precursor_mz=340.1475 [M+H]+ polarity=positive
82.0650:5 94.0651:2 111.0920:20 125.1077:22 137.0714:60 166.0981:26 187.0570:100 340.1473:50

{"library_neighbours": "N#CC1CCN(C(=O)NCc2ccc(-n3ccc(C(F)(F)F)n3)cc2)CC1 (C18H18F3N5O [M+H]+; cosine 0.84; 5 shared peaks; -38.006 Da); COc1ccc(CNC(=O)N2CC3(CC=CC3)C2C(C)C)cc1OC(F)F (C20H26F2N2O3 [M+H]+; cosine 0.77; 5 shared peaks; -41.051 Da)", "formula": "C16H19F2N3O3", "fragments": "187.0570 C9H9F2O2+; 137.0714 C7H9N2O+; 125.1077 C7H13N2+", "smiles": "COc1cc(CNC(=O)N2CCC(C#N)CC2)ccc1OC(F)F", "name": "4-cyano-N-{[4-(difluoromethoxy)-3-methoxyphenyl]methyl}piperidine-1-carboxamide", "instrument": "Bruker timsTOF Pro 2", "collision_energy": "20 eV", "ccs": "180.3"}
